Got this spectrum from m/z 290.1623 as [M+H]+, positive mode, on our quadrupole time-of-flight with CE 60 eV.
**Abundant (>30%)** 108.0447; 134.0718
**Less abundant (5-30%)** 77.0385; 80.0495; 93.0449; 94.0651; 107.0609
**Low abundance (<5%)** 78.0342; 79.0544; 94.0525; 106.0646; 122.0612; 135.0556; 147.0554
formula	C14H19N5O2
smiles	COCc1nc2n(n1)CC(NC(=O)c1ccn(C)c1)CC2
